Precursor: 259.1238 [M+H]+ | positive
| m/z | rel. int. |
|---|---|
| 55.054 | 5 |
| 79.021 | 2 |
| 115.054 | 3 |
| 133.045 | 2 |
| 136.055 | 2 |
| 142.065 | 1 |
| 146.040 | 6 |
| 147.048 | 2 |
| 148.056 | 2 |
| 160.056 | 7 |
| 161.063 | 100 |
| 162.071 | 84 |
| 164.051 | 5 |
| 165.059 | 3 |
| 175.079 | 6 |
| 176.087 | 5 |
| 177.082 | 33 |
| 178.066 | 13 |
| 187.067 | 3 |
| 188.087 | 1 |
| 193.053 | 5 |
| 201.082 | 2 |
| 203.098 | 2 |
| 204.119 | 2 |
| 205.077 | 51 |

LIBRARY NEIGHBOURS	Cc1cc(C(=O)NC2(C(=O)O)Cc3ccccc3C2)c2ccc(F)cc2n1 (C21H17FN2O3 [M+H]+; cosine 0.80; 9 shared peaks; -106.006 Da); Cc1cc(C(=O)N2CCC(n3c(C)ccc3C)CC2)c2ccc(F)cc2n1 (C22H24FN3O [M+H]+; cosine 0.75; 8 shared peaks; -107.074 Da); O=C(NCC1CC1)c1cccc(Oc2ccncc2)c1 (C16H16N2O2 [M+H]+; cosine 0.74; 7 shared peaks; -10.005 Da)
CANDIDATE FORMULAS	C15H15FN2O (-1.2 ppm), C7H19FN4O3S (+1.3 ppm), C8H12F2N8 (+4.7 ppm); 7 CHNOPSFCl formulas within 5 ppm
FORMULA	C15H15FN2O
FRAGMENTS	205.077 C11H10FN2O+, 177.082 C10H10FN2+, 162.071 C10H9FN+, 161.063 C10H8FN+, 160.056 C10H7FN+, 146.040 C9H5FN+, 55.054 C4H7+
SMILES	Cc1cc(C(=O)NCC2CC2)c2ccc(F)cc2n1
INSTRUMENT	Orbitrap ID-X
COLLISION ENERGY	NCE 60
